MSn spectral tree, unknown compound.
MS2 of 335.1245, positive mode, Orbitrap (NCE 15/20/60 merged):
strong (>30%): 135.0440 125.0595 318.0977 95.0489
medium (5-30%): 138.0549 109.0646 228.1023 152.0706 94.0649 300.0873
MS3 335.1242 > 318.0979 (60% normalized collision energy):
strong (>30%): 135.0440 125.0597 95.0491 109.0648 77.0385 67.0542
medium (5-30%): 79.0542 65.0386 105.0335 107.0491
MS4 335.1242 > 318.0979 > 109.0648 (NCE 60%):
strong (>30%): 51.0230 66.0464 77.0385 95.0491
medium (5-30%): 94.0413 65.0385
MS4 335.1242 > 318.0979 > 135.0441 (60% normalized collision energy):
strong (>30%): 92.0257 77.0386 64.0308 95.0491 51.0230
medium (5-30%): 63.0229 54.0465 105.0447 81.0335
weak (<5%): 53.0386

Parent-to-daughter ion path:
C16H19N2O6+ -(H3N)-> C16H16NO6+ -(C9H7NO5)-> C7H9O+
C16H19N2O6+ -(H3N)-> C16H16NO6+ -(C8H9NO4)-> C8H7O2+
{"adduct": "[M+H]+", "formula": "C16H18N2O6", "class": "Carboxylic acids and derivatives / Amino acids, peptides, and analogues", "smiles": "COc1cccc(C(=O)NC2CC(N)(C(=O)O)C3C(C(=O)O)C23)c1"}
